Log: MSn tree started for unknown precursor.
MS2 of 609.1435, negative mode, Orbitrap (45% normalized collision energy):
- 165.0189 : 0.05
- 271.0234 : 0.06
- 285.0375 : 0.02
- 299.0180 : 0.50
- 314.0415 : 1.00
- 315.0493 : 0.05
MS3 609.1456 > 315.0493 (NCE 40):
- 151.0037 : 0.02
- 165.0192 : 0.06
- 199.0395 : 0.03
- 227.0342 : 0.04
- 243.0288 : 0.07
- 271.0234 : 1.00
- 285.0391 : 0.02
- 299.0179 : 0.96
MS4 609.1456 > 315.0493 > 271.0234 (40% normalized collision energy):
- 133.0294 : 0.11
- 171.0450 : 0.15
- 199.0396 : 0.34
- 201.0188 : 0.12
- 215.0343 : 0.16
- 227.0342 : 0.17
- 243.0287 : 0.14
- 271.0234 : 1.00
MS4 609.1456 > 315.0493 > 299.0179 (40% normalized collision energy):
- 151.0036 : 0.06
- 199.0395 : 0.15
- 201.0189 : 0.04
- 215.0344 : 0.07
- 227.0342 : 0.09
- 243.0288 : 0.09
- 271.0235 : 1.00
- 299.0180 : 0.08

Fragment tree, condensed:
C27H29O16- -(C11H18O9)-> C16H11O7- -(C2H4O)-> C14H7O6-
C27H29O16- -(C11H18O9)-> C16H11O7- -(CH4)-> C15H7O7-
1. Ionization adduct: [M-H]-
2. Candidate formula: C27H30O16
3. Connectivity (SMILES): O1CC(O)C(O)C(O)C1OC1C(Oc2c(-c3ccc(O)c(O)c3)oc3cc(OC)cc(O)c3c2=O)OC(CO)C(O)C1O
